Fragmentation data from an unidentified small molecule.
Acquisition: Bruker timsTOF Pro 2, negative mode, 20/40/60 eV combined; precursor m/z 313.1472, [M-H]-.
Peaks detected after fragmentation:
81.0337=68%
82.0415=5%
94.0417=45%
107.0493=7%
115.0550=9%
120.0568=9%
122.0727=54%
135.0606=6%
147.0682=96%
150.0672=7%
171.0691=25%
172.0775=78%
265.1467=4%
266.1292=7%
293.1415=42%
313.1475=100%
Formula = C17H19FN4O
Smiles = O=C(NCc1ccc(C2CC2)cc1F)C1CCc2nncn2C1
Name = N-[(4-cyclopropyl-2-fluorophenyl)methyl]-5H,6H,7H,8H-[1,2,4]triazolo[4,3-a]pyridine-6-carboxamide
